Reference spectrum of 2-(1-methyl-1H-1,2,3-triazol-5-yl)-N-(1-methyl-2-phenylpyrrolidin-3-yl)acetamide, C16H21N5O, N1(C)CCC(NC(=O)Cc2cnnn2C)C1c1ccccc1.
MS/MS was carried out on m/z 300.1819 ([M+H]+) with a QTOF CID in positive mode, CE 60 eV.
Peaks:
77.039 <13>
91.055 <85>
103.055 <11>
115.055 <100>
117.067 <54>
127.055 <17>
128.061 <50>
129.069 <19>
130.067 <14>
143.074 <38>
144.081 <28>
158.097 <25>
